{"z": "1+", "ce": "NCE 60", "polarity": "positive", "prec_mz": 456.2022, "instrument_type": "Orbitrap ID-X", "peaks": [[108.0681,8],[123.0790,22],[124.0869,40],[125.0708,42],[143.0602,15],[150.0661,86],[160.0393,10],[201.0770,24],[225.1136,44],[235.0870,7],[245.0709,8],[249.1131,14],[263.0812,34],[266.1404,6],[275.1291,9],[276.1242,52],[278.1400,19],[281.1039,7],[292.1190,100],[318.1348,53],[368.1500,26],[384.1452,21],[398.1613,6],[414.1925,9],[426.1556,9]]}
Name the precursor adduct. [M+H]+. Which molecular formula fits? C26H25N5O3. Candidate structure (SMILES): c1(O)ccc(C2CC(=O)Nc3c2c(-c2ccccc2)nn3-c2nc(C)cc(C)n2)cc1OCC.
